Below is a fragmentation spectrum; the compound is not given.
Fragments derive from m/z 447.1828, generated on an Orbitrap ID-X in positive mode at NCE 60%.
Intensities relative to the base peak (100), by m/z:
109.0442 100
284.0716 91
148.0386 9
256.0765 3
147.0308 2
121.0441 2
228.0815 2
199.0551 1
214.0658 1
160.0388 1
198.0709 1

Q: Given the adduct [M+H]+, what is the neutral mass? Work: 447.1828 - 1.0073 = 446.1755 Da.
Filtering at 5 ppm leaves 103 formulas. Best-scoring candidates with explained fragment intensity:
C25H23FN4O3 +0.2 ppm, 100%
C15H21F3N10O3 +1.1 ppm, 100%
C12H22F4N10O4 -1.4 ppm, 99%
The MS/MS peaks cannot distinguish C25H23FN4O3 from C15H21F3N10O3. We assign C25H23FN4O3 (+0.2 ppm error, RDBE 16).
The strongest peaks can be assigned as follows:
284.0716 C16H11FNO3+, loss of C9H13N3
256.0765 C15H11FNO2+, loss of C10H13N3O
148.0386 C8H6NO2+, loss of C17H18FN3O
109.0442 C7H6F+, loss of C18H18N4O3; fluorobenzyl
Fragment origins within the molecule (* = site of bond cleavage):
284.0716 *C(=O)c1ccc2c(c1)N(Cc1ccc(F)cc1)C(=O)CO2
256.0765 *c1ccc2c(c1)N(Cc1ccc(F)cc1)C(=O)CO2
148.0386 *c1ccc2c(c1)N(*)C(=O)CO2
109.0442 *Cc1ccc(F)cc1
Annotated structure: 4-[(4-FLUOROPHENYL)METHYL]-6-[4-(PYRIDIN-2-YL)PIPERAZINE-1-CARBONYL]-3,4-DIHYDRO-2H-1,4-BENZOXAZIN-3-ONE (C25H23FN4O3), c1c(C(=O)N2CCN(c3ccccn3)CC2)ccc2c1N(Cc1ccc(F)cc1)C(=O)CO2
